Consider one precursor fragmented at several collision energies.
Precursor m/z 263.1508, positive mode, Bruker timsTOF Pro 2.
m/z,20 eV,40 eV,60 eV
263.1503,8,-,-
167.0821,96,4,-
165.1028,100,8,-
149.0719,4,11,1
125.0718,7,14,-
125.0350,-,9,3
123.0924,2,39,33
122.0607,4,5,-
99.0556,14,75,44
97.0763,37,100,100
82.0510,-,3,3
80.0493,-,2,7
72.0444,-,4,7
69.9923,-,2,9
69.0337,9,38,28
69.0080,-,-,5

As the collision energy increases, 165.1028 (C9H13N2O+) gives way to 97.0763 (C5H9N2+) as the dominant ion.
- Anyone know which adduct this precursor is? [M+H]+
- Major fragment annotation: 167.0821 C8H11N2O2+, 165.1028 C9H13N2O+, 149.0719 C8H9N2O+, 125.0718 C6H9N2O+, 123.0924 C7H11N2+, 99.0556 C4H7N2O+, 97.0763 C5H9N2+, 69.0337 C4H5O+
- From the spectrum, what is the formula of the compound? C13H18N4O2
- Give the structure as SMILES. Cc1cc(C)n(C(C)CC(=O)Nc2cc(C)on2)n1
